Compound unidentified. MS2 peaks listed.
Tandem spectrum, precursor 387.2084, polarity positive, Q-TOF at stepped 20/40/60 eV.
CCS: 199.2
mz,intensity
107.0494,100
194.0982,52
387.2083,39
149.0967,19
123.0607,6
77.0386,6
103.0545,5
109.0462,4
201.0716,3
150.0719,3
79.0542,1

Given [M+H]+, one obtains M = 387.2084 - 1.0073 = 386.2011 Da.
Of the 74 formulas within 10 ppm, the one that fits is C22H27FN2O3 (+1.4 ppm, RDBE 10).
Consistent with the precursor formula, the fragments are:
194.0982 C11H13FNO+, loss of C11H15NO2
109.0462 C7H6F+, loss of C15H22N2O3; fluorobenzyl
107.0494 C7H7O+, loss of C15H21FN2O2; hydroxybenzyl
103.0545 C8H7+, loss of C14H21FN2O3
77.0386 C6H5+, loss of C16H23FN2O3; phenyl
Substructures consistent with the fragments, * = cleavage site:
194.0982 *C(c1ccccc1F)N1CCOCC1
109.0462 *C(*)c1ccccc1F
107.0494 *Cc1ccc(O*)cc1
Final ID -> CC(C)Oc1ccc(CNC(=O)C(c2ccccc2F)N2CCOCC2)cc1 | C22H27FN2O3
